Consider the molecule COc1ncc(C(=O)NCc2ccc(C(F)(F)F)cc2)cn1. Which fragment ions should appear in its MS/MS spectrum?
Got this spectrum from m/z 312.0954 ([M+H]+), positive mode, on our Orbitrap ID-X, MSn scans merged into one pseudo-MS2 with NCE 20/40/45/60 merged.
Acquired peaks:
312.0958: 1.000
159.0415: 0.547
109.0446: 0.400
139.0500: 0.231
137.0344: 0.220
100.0391: 0.149
55.0178: 0.134
96.0442: 0.133
96.0078: 0.131
292.0897: 0.130
42.0338: 0.114
82.0286: 0.102
83.0290: 0.079
84.0441: 0.056
54.0338: 0.049
127.0500: 0.043
